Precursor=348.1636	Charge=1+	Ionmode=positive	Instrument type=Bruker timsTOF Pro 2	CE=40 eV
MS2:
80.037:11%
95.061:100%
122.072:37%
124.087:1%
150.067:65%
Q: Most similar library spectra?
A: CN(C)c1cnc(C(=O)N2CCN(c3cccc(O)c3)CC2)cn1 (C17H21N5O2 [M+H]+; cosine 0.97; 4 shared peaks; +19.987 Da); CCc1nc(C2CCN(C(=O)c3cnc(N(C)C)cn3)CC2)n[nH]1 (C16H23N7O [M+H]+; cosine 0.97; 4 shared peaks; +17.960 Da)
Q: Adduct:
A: [M+H]+
Q: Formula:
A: C17H19F2N5O
Q: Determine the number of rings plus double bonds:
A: 10
Q: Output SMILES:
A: CN(C)c1cnc(C(=O)N2CCN(c3cccc(F)c3F)CC2)cn1
